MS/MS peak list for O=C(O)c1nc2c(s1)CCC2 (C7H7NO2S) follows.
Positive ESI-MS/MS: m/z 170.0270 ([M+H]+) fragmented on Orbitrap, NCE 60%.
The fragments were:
<peaks>
- 41.0385 9
- 44.9792 19
- 53.0384 33
- 56.0493 18
- 61.0104 6
- 62.9897 14
- 65.0383 17
- 66.0336 30
- 66.0461 13
- 70.9947 40
- 78.0132 5
- 78.0335 22
- 80.0492 85
- 83.9900 27
- 96.0441 100
- 97.0104 43
- 122.0057 8
- 124.0214 33
- 170.0272 80
</peaks>
